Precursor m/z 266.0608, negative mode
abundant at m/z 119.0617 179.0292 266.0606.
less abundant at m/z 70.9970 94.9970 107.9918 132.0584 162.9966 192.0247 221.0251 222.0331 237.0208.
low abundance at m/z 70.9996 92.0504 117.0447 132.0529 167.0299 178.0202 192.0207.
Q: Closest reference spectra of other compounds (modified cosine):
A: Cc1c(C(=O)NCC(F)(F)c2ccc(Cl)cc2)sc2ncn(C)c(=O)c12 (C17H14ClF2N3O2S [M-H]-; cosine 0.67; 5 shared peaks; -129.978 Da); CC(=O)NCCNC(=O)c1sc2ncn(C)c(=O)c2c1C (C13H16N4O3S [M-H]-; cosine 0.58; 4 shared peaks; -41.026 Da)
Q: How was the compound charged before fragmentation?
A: [M-H]-
Q: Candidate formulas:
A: C11H13N3O3S (+1.2 ppm), C19H9NO (-1.3 ppm), C14H9F4N (+3.6 ppm); 28 CHNOPSFCl formulas within 10 ppm
Q: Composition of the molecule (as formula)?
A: C11H13N3O3S
Q: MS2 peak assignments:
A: 237.0208 C9H7N3O3S-; 222.0331 C9H8N3O2S-; 192.0247 C8H6N3OS-; 179.0292 C8H7N2OS-; 162.9966 C7H3N2OS-
Q: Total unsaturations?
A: 7
Q: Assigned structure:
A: CCONC(=O)c1sc2ncn(C)c(=O)c2c1C
Q: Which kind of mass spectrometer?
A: Bruker timsTOF Pro 2
Q: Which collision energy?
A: 20/40/60 eV combined
Q: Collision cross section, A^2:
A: 162.9
